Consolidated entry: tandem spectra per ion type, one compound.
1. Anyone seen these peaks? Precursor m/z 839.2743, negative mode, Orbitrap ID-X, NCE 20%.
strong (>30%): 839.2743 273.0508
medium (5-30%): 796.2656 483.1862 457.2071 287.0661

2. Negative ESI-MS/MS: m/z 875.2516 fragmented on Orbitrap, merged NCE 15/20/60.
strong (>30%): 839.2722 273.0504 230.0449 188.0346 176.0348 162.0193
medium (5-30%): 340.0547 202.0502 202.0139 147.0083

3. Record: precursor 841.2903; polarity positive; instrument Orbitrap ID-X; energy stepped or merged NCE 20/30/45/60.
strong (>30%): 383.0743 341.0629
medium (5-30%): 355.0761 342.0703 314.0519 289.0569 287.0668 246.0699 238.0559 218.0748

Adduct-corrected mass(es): 840.2816 from 839.2743 as [M-H]-; 840.2822 from 875.2516 as [M+Cl]-; 840.2830 from 841.2903 as [M+H]+.
Molecular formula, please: C42H45ClN8O7S. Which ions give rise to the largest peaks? from the [M-H]- precursor, 796.2656 C41H43ClN7O6S-, 457.2071 C27H29N4OS-. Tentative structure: Cc1sc2c(c1C)C(c1ccc(Cl)cc1)=NC(CC(=O)NCCCCCCCCNC(=O)COc1cccc3c1C(=O)N(C1CCC(=O)NC1=O)C3=O)c1nnc(C)n1-2. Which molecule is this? dBET6.
